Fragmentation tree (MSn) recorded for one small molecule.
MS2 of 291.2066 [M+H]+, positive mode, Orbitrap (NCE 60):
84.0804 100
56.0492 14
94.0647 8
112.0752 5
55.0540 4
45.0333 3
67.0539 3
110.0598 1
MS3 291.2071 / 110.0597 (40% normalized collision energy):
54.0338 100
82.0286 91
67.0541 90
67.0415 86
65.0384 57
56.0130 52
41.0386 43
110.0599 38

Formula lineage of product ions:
C17H27N2O2+, minus C11H19NO gives C6H8NO+
Formula	C17H26N2O2
Smiles	N(c1ccccc1)C1CCCN(C(=O)C(O)C(C)CC)C1
